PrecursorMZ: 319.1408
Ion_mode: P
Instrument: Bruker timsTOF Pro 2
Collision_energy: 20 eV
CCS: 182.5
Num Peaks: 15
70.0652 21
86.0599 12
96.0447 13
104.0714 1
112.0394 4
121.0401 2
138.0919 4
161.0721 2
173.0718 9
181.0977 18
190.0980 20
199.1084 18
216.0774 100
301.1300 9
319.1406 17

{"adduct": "[M+H]+", "diagnostic_ions": "70.0652 = pyrrolinium (proline/pyrrolidine immonium)", "formula": "C15H18N4O4", "groups": "carboxylic acid, nitrile, urea, pyridine, pyrrolidine", "smiles": "N#Cc1ccc(OC2CCN(C(=O)NCCCC(=O)O)C2)nc1"}
